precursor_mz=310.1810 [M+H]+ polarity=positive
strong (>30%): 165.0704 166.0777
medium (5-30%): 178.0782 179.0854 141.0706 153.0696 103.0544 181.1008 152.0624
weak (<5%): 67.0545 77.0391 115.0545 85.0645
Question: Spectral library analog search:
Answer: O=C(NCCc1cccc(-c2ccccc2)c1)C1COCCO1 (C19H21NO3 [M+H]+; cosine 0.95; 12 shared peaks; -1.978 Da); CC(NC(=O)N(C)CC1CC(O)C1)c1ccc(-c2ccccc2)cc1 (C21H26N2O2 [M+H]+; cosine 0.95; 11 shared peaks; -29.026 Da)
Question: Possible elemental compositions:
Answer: C12H25ClFN5O (+1.8 ppm), C20H23NO2 (+2.7 ppm), C14H25F2NO4 (-4.7 ppm), C12H27N3O4S (+4.8 ppm); 20 CHNOPSFCl formulas within 10 ppm
Question: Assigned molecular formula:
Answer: C20H23NO2
Question: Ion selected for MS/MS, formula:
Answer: C20H24NO2+
Question: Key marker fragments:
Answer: 77.0391 = phenyl
Question: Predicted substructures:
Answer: amide; benzene ring
Question: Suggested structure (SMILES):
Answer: C1(C(=O)NCCc2cccc(-c3ccccc3)c2)CCOCC1
Question: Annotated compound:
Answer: N-(2-{[1,1'-biphenyl]-3-yl}ethyl)oxane-4-carboxamide
Question: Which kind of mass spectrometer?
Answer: Bruker timsTOF Pro 2
Question: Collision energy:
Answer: 60 eV
Question: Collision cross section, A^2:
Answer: 174.9
